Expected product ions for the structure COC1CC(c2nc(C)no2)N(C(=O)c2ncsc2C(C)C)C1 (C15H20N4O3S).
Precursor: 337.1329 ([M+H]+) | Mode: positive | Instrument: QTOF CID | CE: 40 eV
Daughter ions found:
154.0330 100
126.0380 75
99.0272 7
CCS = 173.8
